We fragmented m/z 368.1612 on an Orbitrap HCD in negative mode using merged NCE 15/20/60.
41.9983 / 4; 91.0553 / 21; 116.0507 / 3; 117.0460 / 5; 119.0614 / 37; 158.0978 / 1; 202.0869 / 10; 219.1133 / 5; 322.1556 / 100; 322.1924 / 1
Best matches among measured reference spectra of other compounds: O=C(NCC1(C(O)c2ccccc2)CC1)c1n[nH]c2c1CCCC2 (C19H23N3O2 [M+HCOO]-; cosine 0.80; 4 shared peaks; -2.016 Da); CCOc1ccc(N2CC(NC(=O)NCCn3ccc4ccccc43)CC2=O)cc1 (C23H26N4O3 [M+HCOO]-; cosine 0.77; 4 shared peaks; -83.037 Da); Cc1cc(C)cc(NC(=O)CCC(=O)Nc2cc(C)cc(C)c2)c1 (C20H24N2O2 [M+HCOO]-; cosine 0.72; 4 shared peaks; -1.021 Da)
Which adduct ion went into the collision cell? [M+HCOO]-
Determine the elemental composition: C19H21N3O2
Precursor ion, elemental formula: C20H22N3O4-
Which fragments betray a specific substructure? 41.9983 = cyanate
Inferred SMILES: c1cccc(C(=O)NC(C(=O)NN=Cc2ccccc2)C(C)C)c1
